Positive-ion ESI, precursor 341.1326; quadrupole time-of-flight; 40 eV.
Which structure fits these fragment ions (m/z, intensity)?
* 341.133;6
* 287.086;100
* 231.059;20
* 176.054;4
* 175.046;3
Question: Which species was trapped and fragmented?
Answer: [M+H]+
Question: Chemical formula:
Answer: C19H20N2O2S
Question: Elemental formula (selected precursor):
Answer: C19H21N2O2S+
Question: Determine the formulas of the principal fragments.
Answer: 287.086 C15H15N2O2S+; 231.059 C12H11N2OS+; 176.054 C10H10NS+
Question: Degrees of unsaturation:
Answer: 11
Question: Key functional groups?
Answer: amide, pyridine, pyrrolidine, thiophene
Question: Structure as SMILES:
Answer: c1cncc(C)c1-c1ccc(C(=O)N2CCC3(CC=CCO3)C2)s1
